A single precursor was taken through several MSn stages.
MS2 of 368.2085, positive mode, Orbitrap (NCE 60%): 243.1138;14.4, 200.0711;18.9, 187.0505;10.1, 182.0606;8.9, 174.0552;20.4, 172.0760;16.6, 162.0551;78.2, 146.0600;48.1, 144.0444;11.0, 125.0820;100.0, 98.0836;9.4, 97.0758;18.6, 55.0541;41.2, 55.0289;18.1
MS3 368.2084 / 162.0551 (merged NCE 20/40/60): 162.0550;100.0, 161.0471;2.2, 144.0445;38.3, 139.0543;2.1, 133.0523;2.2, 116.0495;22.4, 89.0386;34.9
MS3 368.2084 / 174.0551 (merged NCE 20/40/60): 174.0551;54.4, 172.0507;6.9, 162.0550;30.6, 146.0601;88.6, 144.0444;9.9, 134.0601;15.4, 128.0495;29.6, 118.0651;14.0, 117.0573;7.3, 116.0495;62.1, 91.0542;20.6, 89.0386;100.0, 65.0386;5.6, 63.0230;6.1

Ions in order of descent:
C20H26N5O2+, minus C11H18N4 gives C9H8NO2+
C20H26N5O2+, minus C10H18N4 gives C10H8NO2+
Adduct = [M+H]+
Formula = C20H25N5O2
Class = Quinolones and derivatives
Name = 3,4-Dehydro Cilostazol
Smiles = O=c1ccc2cc(OCCCCc3nnnn3C3CCCCC3)ccc2[nH]1
